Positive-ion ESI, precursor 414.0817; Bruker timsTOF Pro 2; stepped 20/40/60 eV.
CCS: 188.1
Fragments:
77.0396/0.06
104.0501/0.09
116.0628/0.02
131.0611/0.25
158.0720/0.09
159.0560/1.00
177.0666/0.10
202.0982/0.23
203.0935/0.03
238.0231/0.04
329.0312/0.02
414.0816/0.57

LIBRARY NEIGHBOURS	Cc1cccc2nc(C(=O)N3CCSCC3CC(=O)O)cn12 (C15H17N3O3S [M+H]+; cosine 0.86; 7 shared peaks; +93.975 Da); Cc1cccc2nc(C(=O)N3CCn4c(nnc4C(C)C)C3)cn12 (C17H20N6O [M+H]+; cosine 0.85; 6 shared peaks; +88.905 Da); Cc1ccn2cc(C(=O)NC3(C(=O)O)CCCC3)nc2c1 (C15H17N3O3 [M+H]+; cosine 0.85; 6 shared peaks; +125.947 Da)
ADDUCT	[M+H]+
FORMULA	C20H20BrN3O2
FRAGMENTS	202.0982 C11H12N3O+, 159.0560 C9H7N2O+, 131.0611 C8H7N2+
DIAGNOSTIC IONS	77.0396 = phenyl
SMILES	c1c(C)ccn2cc(C(=O)N3CCOC(c4ccc(Br)cc4)C3C)nc12
NAME	2-(4-bromophenyl)-3-methyl-4-{7-methylimidazo[1,2-a]pyridine-2-carbonyl}morpholine
